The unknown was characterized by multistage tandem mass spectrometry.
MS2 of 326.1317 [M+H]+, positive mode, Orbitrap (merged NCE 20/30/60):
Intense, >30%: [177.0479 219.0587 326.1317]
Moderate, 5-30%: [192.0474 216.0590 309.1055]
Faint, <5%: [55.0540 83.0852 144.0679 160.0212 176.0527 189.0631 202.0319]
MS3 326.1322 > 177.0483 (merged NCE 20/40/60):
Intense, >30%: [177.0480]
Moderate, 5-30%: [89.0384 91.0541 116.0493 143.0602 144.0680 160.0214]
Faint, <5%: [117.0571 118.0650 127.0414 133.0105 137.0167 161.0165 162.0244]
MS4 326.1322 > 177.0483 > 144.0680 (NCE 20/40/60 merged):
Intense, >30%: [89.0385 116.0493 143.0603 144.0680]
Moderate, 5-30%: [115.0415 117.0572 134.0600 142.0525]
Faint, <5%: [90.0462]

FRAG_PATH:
C18H20N3OS+ -(C9H11NO)-> C9H9N2S+ -(HS)-> C9H8N2+
{"formula": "C18H19N3OS", "smiles": "Cc1ccc(NCc2nc3sc4c(c3c(=O)[nH]2)CCCC4)cc1"}
